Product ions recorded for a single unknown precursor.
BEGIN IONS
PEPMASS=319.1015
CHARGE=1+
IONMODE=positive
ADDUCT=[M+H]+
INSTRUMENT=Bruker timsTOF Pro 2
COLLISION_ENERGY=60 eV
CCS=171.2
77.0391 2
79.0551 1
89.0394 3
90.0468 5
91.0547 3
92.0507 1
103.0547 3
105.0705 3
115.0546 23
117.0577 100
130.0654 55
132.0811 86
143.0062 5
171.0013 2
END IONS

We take [M+H]+, so the intact neutral weighs 319.1015 - 1.0073 = 318.0942 Da.
66 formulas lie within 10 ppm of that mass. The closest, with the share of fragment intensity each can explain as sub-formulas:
C12H13F3N4O3 +0.8 ppm, 100%
C17H16ClFN2O +2.2 ppm, 100%
C8H12F2N10S +2.2 ppm, 100%
C9H15ClN8O3 -4.2 ppm, 100%
C15H12F2N4O2 +4.4 ppm, 100%
Explained-intensity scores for C17H16ClFN2O and C12H13F3N4O3 are indistinguishable; the molecular formula is C17H16ClFN2O (+2.2 ppm, RDBE 10).
The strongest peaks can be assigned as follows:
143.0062 C7H5ClF+, loss of C10H12N2O
132.0811 C9H10N+, loss of C8H7ClFNO
130.0654 C9H8N+, loss of C8H9ClFNO
117.0577 C8H7N+, loss of C9H10ClFNO
115.0546 C9H7+, loss of C8H10ClFN2O
The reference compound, Cc1c(F)ccc(Cl)c1C(=O)NC1CCc2ncccc2C1, has the formula C17H16ClFN2O.
Similar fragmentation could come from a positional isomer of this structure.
